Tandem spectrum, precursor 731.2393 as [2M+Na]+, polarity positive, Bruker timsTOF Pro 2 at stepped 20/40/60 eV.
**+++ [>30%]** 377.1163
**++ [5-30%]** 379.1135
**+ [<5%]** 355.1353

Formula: C17H18N6OS
Fragments: 377.1163 C17H18N6NaOS+
